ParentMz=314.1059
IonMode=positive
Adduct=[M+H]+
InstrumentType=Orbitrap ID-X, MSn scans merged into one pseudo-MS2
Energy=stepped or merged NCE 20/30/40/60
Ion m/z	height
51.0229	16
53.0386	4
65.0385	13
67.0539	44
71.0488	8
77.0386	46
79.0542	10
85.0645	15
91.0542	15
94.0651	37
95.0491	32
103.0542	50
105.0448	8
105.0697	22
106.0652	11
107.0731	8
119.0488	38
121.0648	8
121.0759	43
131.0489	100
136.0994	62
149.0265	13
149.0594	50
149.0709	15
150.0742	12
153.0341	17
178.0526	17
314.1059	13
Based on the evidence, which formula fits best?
C14H19NO5S
Enter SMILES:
c1cc(C(=O)O)ccc1CCNS(=O)(=O)CC1CCCO1
